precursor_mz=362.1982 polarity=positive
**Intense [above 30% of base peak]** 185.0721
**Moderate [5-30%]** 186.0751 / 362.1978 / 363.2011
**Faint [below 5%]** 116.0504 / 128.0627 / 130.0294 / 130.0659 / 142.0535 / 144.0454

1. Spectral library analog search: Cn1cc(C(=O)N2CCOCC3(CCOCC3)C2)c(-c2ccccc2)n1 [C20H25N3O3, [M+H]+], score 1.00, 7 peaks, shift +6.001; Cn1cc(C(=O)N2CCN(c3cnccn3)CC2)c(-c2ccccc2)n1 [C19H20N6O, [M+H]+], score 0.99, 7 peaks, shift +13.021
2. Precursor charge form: [M+H]+
3. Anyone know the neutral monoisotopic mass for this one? 361.1903
4. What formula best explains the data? C21H23N5O
5. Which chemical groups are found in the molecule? amide; tertiary amine; benzene ring; pyridine; piperazine; pyrazole
6. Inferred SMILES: Cn1cc(C(=O)N2CCN(Cc3ccccn3)CC2)c(-c2ccccc2)n1
7. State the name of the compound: 1-(1-methyl-3-phenyl-1H-pyrazole-4-carbonyl)-4-[(pyridin-2-yl)methyl]piperazine
8. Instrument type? Bruker timsTOF Pro 2
9. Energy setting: 20/40/60 eV combined
10. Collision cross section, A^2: 188.1
